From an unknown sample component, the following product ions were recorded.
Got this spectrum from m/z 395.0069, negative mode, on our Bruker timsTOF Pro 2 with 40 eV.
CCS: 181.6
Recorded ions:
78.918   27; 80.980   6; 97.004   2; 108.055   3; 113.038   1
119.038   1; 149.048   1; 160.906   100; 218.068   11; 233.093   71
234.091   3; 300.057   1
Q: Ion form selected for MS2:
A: [M-H]-
Q: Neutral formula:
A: C16H17BrN2O3S
Q: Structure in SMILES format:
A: COc1cccc(CNC(=O)C(C)NC(=O)c2ccc(Br)s2)c1
